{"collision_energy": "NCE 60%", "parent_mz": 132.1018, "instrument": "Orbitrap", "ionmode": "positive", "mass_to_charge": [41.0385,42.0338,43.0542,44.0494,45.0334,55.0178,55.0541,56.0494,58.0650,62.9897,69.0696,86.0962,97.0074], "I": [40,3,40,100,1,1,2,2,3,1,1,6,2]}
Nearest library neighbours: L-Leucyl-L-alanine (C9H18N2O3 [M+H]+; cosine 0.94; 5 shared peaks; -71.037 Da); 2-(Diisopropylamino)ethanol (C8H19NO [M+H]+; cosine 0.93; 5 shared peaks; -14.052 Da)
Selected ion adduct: [M+H]+
Elemental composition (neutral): C6H13NO2
State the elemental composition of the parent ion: C6H14NO2+
Key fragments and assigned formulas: 44.0494 C2H6N+, 43.0542 C3H7+, 41.0385 C3H5+
RDBE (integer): 1
Which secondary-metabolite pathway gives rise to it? Amino acids and Peptides; Small peptides; Aminoacids
Inferred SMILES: CC(C)CC(N)C(=O)O
Anyone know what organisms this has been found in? Caenorhabditis elegans, Homo sapiens and others
